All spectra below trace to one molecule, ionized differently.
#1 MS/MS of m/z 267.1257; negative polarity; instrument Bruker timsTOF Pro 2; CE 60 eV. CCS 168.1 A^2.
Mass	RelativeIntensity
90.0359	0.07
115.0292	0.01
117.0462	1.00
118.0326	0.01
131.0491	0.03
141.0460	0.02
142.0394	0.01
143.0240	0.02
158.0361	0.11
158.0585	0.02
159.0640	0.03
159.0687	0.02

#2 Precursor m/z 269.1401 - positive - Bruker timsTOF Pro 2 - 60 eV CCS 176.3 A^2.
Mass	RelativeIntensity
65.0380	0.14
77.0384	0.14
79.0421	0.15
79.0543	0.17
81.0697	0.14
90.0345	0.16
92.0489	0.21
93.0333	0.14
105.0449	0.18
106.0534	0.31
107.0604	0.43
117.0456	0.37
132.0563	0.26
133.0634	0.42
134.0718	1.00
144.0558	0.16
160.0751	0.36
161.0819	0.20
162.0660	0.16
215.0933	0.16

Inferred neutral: 268.1330 from 267.1257 as [M-H]-; 268.1328 from 269.1401 as [M+H]+
Q: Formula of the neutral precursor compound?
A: C15H16N4O
Q: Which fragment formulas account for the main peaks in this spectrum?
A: from the [M+H]+ precursor, 215.0933 C11H11N4O+; 161.0819 C8H9N4+; 160.0751 C10H10NO+; 92.0489 C6H6N+; 79.0543 C6H7+
Q: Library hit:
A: N-[4-(1H-1,2,4-triazol-1-yl)phenyl]cyclohex-3-ene-1-carboxamide
Q: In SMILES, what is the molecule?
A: O=C(Nc1ccc(-n2cncn2)cc1)C1CC=CCC1
